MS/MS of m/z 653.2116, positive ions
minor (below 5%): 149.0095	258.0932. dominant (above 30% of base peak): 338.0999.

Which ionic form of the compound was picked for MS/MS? [2M+Na]+
Write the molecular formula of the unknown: C17H17NO5
Compound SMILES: CC1(C)Cc2ccc(C(=O)NCc3ccc(C(=O)O)o3)cc2O1
Assigned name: 5-{[(2,2-dimethyl-2,3-dihydro-1-benzofuran-6-yl)formamido]methyl}furan-2-carboxylic acid
Which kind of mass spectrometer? Bruker timsTOF Pro 2
Energy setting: 60 eV
Collision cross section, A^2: 238.1
